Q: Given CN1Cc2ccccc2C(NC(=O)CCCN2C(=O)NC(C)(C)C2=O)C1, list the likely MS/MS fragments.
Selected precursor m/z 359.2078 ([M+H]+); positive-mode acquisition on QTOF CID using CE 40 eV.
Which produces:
146.097 999
144.081 803
131.073 63
105.070 53
169.098 46
130.066 33
CCS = 186.1
